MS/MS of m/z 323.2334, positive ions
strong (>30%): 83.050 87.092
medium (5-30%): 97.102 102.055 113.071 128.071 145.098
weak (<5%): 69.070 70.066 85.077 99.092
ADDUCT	[M+H]+
CANDIDATE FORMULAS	C18H30N2O3 (+1.5 ppm), C15H31FN2O4 (-2.1 ppm), C18H33ClF2 (+6.9 ppm), C14H26N8O (+9.8 ppm); 16 CHNOPSFCl formulas within 10 ppm
FORMULA	C18H30N2O3
SMILES	CC1CCCC(OCC(=O)N2CCN(C(=O)C3CC3C)CC2)C1
INSTRUMENT	Bruker timsTOF Pro 2
COLLISION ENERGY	60 eV
CCS	189.5
